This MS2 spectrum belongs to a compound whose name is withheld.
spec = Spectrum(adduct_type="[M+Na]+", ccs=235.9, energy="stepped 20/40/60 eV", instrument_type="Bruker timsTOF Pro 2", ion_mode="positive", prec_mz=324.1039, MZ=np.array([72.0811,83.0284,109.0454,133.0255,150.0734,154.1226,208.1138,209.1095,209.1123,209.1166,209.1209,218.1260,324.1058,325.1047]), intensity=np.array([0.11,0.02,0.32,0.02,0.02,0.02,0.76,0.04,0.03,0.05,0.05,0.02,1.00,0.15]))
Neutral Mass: 301.1148
Precursor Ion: C14H20FNNaO3S+
Fragments: 208.1138 C12H15FNO+; 109.0454 C7H6F+; 72.0811 C4H10N+
Diagnostic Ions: 109.0454 = fluorobenzyl
Formula: C14H20FNO3S
Rdbe: 5
Groups: amide, benzene ring, aryl fluoride
Smiles: c1cccc(F)c1CC(=O)N(C)C(C)CS(=O)(=O)CC
